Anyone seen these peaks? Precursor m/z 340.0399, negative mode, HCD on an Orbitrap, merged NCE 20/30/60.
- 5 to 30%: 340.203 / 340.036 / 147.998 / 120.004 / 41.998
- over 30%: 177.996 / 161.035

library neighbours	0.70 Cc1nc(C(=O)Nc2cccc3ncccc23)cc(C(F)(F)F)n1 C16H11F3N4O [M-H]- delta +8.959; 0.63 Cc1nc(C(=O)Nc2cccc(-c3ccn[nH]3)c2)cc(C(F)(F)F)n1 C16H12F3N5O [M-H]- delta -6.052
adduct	[M-H]-
formula	C16H11N3O4S
fragments	177.996 C8H4NO2S-; 161.035 C8H5N2O2-; 41.998 CNO-
diagnostic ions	41.998 = cyanate
smiles	c1(NC(=O)c2cc3cc([N+](=O)[O-])ccc3s2)ccc(C(N)=O)cc1
